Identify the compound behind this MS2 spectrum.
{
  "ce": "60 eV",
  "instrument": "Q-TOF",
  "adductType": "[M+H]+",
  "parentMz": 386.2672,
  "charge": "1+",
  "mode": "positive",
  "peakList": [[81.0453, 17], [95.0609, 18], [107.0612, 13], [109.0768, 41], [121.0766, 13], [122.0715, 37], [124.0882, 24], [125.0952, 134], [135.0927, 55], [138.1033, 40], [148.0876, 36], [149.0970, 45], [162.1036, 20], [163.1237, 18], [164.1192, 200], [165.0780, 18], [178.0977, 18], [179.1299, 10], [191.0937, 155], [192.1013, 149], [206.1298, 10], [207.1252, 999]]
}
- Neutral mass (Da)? 385.2590
- Give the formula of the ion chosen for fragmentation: C20H32N7O+
- Which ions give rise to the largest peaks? 207.1252 C10H15N4O+, 191.0937 C9H11N4O+, 164.1192 C9H14N3+, 135.0927 C8H11N2+, 109.0768 C6H9N2+
- The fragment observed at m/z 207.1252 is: C10H15N4O+
- To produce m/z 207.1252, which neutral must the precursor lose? C10H17N3
- Neutral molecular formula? C20H31N7O
- Rings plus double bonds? 9
- Groups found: urea; piperidine; pyrazole
- Write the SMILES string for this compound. CCn1nccc1C1CCN(C(=O)NC2CCc3nnc(C(C)C)n3C2)CC1
